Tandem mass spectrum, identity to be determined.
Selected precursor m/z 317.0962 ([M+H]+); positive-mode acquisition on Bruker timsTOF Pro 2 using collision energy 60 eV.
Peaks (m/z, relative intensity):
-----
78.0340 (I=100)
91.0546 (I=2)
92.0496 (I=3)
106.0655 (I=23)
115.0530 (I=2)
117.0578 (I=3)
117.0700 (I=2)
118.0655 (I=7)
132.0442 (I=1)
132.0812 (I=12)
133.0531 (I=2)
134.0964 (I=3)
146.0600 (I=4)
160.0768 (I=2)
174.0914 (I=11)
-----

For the [M+H]+ case the neutral comes to 317.0962 - 1.0073 = 316.0889 Da.
Searched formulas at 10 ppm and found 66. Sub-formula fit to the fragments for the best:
C9H16N8OS2 +0.2 ppm, 100%
C16H14ClFN4 -0.6 ppm, 100%
C14H10F2N6O +1.6 ppm, 100%
C16H16N2O3S +2.4 ppm, 100%
C12H16N2O8 -5.5 ppm, 100%
NOTE: C16H16N2O3S and C12H16N2O8 tie on coverage -> reporting C16H16N2O3S (+2.4 ppm, RDBE 10)
What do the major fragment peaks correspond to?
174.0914 C11H12NO+, loss of C5H5NO2S
146.0600 C9H8NO+, loss of C7H9NO2S
132.0812 C9H10N+, loss of C7H7NO3S
118.0655 C8H8N+, loss of C8H9NO3S
117.0578 C8H7N+, loss of C8H10NO3S
106.0655 C7H8N+, loss of C9H9NO3S
78.0340 C5H4N+, loss of C11H13NO3S
Fragment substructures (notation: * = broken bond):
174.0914 *CC(=O)N1CCCc2ccccc21
132.0812 *N1CCCc2ccccc21
78.0340 *c1ccccn1
The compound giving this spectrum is 2-(pyridine-2-sulfonyl)-1-(1,2,3,4-tetrahydroquinolin-1-yl)ethan-1-one, C16H16N2O3S, SMILES c12ccccc1N(C(=O)CS(=O)(=O)c1ccccn1)CCC2.
